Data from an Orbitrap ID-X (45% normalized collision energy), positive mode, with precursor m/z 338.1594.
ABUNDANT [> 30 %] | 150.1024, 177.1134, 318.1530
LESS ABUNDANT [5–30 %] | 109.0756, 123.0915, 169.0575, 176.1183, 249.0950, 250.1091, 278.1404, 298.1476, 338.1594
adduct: [M+H]+
formula: C16H18F3N5
smiles: Cc1ncnc(N2CCN(c3ccc(C(F)(F)F)nc3)CC2)c1C
